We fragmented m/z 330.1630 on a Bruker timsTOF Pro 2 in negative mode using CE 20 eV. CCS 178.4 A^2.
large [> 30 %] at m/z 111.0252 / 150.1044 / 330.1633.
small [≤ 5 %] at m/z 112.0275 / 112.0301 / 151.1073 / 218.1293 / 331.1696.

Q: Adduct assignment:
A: [M-H]-
Q: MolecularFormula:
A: C18H22FN3O2
Q: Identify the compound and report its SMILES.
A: C1CCN(C(=O)CCCOc2cccc(F)c2)CC1c1ccn[nH]1
